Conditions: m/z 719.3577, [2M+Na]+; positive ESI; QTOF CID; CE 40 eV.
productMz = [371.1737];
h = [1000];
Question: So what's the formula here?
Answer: C22H24N2O2
